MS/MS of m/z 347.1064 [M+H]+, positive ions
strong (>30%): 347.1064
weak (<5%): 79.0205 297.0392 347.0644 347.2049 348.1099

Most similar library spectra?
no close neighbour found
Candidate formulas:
C17H15F5O2 (-0.3 ppm), C10H24ClN4O3PS (-1.2 ppm), C18H14N6S (-2.7 ppm), C13H22F3O3PS (+3.4 ppm); 48 CHNOPSFCl formulas within 5 ppm
Top-ranked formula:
C18H14N6S
Which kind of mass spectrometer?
Orbitrap ID-X
Energy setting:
20% (normalized)
